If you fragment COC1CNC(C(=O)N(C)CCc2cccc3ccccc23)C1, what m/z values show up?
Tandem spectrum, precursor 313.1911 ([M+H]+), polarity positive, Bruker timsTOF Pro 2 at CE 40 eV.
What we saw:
186.1279 (64) C13H16N+; 155.0861 (999) C12H11+; 153.0703 (36) C12H9+
100.0761 (637) C5H10NO+; 68.0495 (611) C4H6N+
CCS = 167.9
